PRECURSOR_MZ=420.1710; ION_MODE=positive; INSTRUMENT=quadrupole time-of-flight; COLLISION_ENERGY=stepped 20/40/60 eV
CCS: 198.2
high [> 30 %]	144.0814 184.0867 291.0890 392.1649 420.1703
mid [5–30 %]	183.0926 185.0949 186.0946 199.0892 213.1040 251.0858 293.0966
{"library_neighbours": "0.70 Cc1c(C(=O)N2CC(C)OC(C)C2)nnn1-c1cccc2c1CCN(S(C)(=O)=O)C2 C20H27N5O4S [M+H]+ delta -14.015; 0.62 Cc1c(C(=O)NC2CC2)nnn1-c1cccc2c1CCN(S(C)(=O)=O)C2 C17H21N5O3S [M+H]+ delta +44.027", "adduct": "[M+H]+", "candidate_formulas": "C19H25N5O4S (+2.4 ppm), C12H26FN5O10 (-6.3 ppm), C16H27Cl2N7O2 (+8.1 ppm); 144 CHNOPSFCl formulas within 10 ppm", "formula": "C19H25N5O4S", "fragments": "184.0867 C11H10N3+; 183.0926 C12H11N2+", "rdbe": "10", "smiles": "Cc1c(C(=O)N2CCOCC2C)nnn1-c1cccc2c1CCN(S(C)(=O)=O)C2"}
